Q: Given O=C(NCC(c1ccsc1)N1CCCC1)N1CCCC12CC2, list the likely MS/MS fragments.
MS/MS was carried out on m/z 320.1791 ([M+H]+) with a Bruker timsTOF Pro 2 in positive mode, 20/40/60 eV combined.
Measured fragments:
79.0544|0.32 <C6H7+>, 81.0701|0.80 <C6H9+>, 98.0968|0.74 <C6H12N+>, 124.0763|0.59 <C7H10NO+>, 134.0066|0.17 <C7H4NS+>, 223.0908|0.47 <C11H15N2OS+>, 249.1063|1.00 <C13H17N2OS+>, 320.1796|0.58 <C17H26N3OS+>
Collision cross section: 176.5
